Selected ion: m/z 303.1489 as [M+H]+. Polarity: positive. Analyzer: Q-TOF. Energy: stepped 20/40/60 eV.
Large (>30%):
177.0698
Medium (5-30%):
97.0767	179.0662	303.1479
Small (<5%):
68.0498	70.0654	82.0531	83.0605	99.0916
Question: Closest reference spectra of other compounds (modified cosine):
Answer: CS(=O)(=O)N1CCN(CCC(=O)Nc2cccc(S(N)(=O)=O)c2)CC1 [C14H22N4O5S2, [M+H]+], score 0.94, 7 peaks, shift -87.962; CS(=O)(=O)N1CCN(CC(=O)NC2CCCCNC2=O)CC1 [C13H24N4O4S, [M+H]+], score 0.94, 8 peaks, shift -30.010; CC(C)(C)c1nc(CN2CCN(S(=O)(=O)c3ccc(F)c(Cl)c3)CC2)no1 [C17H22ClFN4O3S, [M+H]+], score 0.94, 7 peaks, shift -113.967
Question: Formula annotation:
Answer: C12H22N4O3S
Question: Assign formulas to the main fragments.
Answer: 177.0698 C6H13N2O2S+; 97.0767 C5H9N2+; 83.0605 C4H7N2+
Question: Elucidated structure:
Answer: CC(C)(C)c1nc(CN2CCN(S(C)(=O)=O)CC2)no1
